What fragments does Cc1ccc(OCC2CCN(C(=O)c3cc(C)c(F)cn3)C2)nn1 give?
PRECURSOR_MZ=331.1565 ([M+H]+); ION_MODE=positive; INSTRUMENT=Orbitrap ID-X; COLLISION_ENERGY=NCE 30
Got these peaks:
strong (>30%): 156.0454 167.0616 177.1023 221.1086 331.1567
medium (5-30%): 111.0551 128.0505 138.0350 149.1073 165.1023 176.1183
weak (<5%): 203.0982
